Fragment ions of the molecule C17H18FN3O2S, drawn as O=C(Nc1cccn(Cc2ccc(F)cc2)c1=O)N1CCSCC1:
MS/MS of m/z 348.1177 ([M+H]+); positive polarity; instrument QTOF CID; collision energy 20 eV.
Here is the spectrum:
- 104.053 ... 416
- 109.045 ... 430
- 245.073 ... 999
CCS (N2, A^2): 184.1
